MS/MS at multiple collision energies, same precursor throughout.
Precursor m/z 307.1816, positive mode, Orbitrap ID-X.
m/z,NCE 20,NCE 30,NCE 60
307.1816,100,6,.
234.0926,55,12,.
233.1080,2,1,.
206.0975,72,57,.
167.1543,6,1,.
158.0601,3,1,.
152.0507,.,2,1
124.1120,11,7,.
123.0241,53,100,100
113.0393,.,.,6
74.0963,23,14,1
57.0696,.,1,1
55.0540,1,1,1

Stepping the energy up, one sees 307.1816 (C17H24FN2O2+) lose its lead to 123.0241 (C7H4FO+).
- Adduct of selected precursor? [M+H]+
- Identify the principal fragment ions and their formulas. 234.0926 C13H13FNO2+; 206.0975 C12H13FNO+; 124.1120 C8H14N+; 123.0241 C7H4FO+; 74.0963 C4H12N+
- What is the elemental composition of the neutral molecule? C17H23FN2O2
- Canonical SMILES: CCCCNC(=O)C1CCN(C(=O)c2ccccc2F)CC1
